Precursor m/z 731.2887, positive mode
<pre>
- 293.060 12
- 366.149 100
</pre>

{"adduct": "[2M+H]+", "neutral_mass": "365.1409", "formula": "C17H23N3O4S", "name": "6-(diethylsulfamoyl)-2-hydroxy-N-(propan-2-yl)quinoline-4-carboxamide", "smiles": "CCN(CC)S(=O)(=O)c1ccc2nc(O)cc(C(=O)NC(C)C)c2c1", "instrument": "Bruker timsTOF Pro 2", "collision_energy": "40 eV", "ccs": "258.9"}
